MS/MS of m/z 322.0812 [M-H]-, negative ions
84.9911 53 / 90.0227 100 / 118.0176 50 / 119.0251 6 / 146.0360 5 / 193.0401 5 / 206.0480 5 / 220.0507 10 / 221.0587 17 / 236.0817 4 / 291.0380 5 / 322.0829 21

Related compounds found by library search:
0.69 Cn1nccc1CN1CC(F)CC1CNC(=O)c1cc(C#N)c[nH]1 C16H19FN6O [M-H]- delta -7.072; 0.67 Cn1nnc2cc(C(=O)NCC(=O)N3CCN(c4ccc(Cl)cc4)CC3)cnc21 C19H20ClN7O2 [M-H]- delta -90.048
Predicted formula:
C15H12F3N3O2
Which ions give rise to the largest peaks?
118.0176 C6H2N2O-, 90.0227 C5H2N2-, 84.9911 CF3O-
Resolved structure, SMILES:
CN(Cc1cccc(OC(F)(F)F)c1)C(=O)c1cc(C#N)c[nH]1
Which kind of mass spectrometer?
Bruker timsTOF Pro 2
Collision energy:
40 eV
Collision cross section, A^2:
172.6
